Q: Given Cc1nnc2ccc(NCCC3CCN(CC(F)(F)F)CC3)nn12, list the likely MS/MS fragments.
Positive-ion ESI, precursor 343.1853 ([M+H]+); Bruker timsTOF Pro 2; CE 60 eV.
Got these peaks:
strong (>30%): 135.0669 [C6H7N4+] 110.0215 [C3H3F3N+] 112.0376 [C3H5F3N+] 162.0780 [C7H8N5+]
medium (5-30%): 149.0702 [C6H7N5+] 176.0936 [C8H10N5+] 138.0529 [C5H7F3N+] 126.0529 [C4H7F3N+] 194.1153 [C9H15F3N+] 150.0777 [C6H8N5+] 164.0685 [C7H9F3N+] 92.0314 [C3H4F2N+] 166.0846 [C7H11F3N+] 126.1286 [C8H16N+] 204.1255 [C10H14N5+] 122.0591 98.0972 [C6H12N+] 134.0589 [C6H6N4+] 163.0860 [C7H9N5+] 162.0530 [C7H7F3N+]
Collision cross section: 177.3
